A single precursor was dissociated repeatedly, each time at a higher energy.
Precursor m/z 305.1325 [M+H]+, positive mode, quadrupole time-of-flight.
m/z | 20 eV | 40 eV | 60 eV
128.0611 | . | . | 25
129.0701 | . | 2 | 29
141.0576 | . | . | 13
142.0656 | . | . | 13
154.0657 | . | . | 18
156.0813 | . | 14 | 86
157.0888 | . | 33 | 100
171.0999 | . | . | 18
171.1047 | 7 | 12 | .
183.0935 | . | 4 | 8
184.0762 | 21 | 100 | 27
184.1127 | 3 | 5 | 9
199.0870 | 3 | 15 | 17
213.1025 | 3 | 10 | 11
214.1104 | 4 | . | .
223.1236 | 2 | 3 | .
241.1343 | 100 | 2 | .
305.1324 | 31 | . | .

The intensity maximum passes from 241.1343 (C15H17N2O+) at low energy to 157.0888 (C11H11N+) at high energy.
1. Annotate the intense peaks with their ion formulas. 241.1343 C15H17N2O+, 213.1025 C13H13N2O+, 199.0870 C12H11N2O+, 184.0762 C12H10NO+, 157.0888 C11H11N+, 156.0813 C11H10N+, 154.0657 C11H8N+, 142.0656 C10H8N+
2. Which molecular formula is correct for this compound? C16H20N2O2S
3. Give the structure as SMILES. Cc1cc(C(=O)NCCCS(C)=O)c2nccc(C)c2c1
4. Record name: N-(3-methanesulfinylpropyl)-4,6-dimethylquinoline-8-carboxamide
